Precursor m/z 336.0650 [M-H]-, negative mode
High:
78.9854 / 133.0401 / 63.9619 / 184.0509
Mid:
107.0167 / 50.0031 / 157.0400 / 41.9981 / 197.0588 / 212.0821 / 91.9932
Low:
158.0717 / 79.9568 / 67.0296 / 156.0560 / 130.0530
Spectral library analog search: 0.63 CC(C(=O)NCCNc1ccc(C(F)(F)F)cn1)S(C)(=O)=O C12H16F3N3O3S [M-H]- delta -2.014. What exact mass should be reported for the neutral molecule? 337.0732. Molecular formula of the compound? C14H15N3O5S. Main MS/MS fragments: 184.0509 C10H6N3O-, 107.0167 C3H7O2S-, 78.9854 CH3O2S-, 63.9619 O2S-, 50.0031 C3N-. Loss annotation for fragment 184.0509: C4H8O4S. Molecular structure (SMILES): CC(C(=O)Nc1cccc(-n2ccc(C(=O)O)n2)c1)S(C)(=O)=O. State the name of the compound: 1-[3-(2-methanesulfonylpropanamido)phenyl]-1H-pyrazole-3-carboxylic acid. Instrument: Orbitrap ID-X. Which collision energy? NCE 60%.
